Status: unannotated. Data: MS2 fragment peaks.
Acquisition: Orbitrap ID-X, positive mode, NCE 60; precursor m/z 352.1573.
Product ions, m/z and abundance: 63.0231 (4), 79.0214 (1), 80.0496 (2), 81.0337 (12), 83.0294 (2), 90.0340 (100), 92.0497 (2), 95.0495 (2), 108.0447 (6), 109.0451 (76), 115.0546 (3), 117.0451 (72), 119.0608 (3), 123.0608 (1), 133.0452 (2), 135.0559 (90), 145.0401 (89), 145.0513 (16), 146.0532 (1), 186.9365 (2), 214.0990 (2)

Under [M+H]+, neutral M equals 352.1573 - 1.0073 = 351.1500 Da.
Formula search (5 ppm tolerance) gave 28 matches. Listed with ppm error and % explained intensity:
C19H18FN5O +1.4 ppm, 99%
C16H19F2N5O2 -1.9 ppm, 99%
C17H23FN3O2P -3.3 ppm, 96%
C18H23ClFN3O -3.8 ppm, 96%
The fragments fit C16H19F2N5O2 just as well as C19H18FN5O, but the true formula is C19H18FN5O (+1.4 ppm, RDBE 13).
Observed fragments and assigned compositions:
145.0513 C7H5N4+, loss of C12H14FNO
109.0451 C7H6F+, loss of C12H13N5O; fluorobenzyl
108.0447 C6H6NO+, loss of C13H13FN4
90.0340 C6H4N+, loss of C13H15FN4O
81.0337 C5H5O+, loss of C14H14FN5
Verdict: O=C(c1cccc(-n2cnnn2)c1)N1CCCC1Cc1ccc(F)cc1 (formula C19H18FN5O).
No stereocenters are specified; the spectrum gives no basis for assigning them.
